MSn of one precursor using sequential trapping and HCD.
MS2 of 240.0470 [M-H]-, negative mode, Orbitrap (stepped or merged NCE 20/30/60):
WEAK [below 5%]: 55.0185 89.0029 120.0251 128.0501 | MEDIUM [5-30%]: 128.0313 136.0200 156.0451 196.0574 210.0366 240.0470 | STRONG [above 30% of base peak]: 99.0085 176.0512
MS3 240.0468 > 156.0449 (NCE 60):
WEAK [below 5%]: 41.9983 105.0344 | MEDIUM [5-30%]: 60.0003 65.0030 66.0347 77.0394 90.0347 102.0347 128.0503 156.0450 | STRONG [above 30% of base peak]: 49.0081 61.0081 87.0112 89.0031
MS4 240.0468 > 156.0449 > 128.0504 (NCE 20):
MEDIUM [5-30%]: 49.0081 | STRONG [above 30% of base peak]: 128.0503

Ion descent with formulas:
C11H8F2NO3- -(CH2F2O2)-> C10H6NO- -(CO)-> C9H6N-
FORMULA: C11H9F2NO3
SMILES: O=C(O)C1CC(=O)N(c2ccc(F)cc2F)C1
